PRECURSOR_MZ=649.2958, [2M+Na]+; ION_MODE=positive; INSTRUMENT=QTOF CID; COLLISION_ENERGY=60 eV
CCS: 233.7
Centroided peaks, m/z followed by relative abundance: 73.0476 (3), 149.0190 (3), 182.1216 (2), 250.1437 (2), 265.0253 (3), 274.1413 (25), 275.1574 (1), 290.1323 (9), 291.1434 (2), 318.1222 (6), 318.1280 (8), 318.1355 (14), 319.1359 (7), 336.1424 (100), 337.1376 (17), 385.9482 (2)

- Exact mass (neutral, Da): 313.1525
- What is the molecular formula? C15H23NO6
- MS2 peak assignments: 336.1424 C15H23NNaO6+; 274.1413 C14H21NNaO3+
- What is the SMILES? O=C(OC1CCOC1)N1CCCC(O)(C2(C(=O)O)CCC2)C1
